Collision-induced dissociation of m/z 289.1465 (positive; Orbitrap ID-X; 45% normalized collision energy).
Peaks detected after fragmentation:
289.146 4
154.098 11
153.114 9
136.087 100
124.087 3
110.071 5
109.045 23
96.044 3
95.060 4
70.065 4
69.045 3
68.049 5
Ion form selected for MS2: [M+H]+. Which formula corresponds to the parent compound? C15H17FN4O. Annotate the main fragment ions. 153.114 C7H13N4+, 136.087 C7H10N3+, 110.071 C5H8N3+, 109.045 C7H6F+, 96.044 C5H6NO+, 95.060 C5H7N2+, 70.065 C4H8N+, 68.049 C4H6N+. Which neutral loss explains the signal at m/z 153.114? C8H5FO. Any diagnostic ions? 109.045 = fluorobenzyl. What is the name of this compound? 2-(4-fluorophenyl)-N-{2-methyl-5H,6H,7H,8H-[1,2,4]triazolo[1,5-a]pyridin-6-yl}acetamide. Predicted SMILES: n12nc(C)nc1CCC(NC(=O)Cc1ccc(F)cc1)C2.
